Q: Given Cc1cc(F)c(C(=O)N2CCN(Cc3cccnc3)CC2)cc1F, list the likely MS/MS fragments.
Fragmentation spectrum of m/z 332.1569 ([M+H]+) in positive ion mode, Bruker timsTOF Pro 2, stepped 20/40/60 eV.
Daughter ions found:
Peak, Peak m/z, INTENSITY %, annotation
1, 65.039, 2, C5H5+
2, 80.050, 3, C5H6N+
3, 92.050, 14, C6H6N+
4, 93.058, 12, C6H7N+
5, 94.066, 100, 
6, 101.020, 3, 
7, 127.036, 18, C7H5F2+
8, 155.031, 48, C8H5F2O+
9, 239.099, 7, C12H13F2N2O+
10, 332.157, 23, C18H20F2N3O+
CCS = 178.0
